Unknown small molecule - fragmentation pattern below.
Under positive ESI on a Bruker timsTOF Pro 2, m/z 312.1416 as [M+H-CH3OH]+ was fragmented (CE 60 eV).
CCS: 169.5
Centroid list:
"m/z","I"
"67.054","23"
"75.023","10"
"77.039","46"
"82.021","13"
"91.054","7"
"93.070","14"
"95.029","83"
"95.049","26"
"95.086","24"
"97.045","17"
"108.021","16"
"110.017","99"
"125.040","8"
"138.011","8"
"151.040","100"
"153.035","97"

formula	C17H23F2NO4
smiles	COc1ccc(C(=O)NCC2(OC)CCCCC2)c(OC(F)F)c1
